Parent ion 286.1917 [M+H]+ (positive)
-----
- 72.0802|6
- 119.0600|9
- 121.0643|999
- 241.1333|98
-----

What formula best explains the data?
C17H23N3O
Annotate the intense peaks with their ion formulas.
241.1333 C15H17N2O+, 121.0643 C8H9O+
Substructure-indicative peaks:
121.0643 = methoxybenzyl
Which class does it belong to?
Benzenoids > Benzene and substituted derivatives > Benzylamines
Annotated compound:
Mepyramine
Canonical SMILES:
c1(OC)ccc(CN(CCN(C)C)c2ccccn2)cc1
Which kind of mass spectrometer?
Orbitrap ID-X
Which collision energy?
30% (normalized)
